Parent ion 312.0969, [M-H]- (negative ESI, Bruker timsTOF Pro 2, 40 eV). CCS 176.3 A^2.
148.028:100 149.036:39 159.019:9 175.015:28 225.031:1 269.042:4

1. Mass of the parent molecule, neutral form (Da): 313.1063
2. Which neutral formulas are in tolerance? C9H20FN5O2S2 (-0.2 ppm), C10H16N7O3P (-3.3 ppm), C11H21ClFN3O2S (+4.7 ppm), C7H11F4N9O (+6.1 ppm), C16H15N3O4 (-6.6 ppm); 46 CHNOPSFCl formulas within 10 ppm
3. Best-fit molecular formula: C16H15N3O4
4. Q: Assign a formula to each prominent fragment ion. 269.042 C13H7N3O4-; 175.015 C8H3N2O3-; 159.019 C8H3N2O2-; 149.036 C7H5N2O2-; 148.028 C7H4N2O2-
5. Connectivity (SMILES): CC(C)Oc1cccnc1C(=O)Nc1ccc2oc(=O)[nH]c2c1
